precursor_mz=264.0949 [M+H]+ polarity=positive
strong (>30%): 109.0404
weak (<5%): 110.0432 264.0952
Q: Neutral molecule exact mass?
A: 263.0870
Q: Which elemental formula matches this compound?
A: C13H11F2N3O
Q: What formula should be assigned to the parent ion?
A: C13H12F2N3O+
Q: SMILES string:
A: O=C(c1cc(C)n[nH]1)N1CCc2c(F)cc(F)cc21
Q: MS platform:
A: Bruker timsTOF Pro 2
Q: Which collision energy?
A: 20/40/60 eV combined
Q: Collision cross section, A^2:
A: 153.3
